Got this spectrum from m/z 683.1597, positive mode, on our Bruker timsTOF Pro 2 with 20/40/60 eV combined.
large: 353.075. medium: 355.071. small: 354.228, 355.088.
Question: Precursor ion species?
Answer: [2M+Na]+
Question: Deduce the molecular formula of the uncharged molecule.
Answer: C14H16F2N2O3S
